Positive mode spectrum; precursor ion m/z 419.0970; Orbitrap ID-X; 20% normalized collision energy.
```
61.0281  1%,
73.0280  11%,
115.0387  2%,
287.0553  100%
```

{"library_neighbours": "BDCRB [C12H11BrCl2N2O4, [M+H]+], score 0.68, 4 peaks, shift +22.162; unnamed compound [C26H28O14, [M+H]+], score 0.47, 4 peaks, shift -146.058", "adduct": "[M+H]+", "formula": "C20H18O10", "fragments": "287.0553 C15H11O6+, 73.0280 C3H5O2+", "class": "Flavonoids / Flavonoid glycosides", "smiles": "O=c1c(OC2OCC(O)C(O)C2O)c(-c2ccc(O)cc2)oc2cc(O)cc(O)c12", "reported_from": "Rosa gallica, Rosa chinensis"}
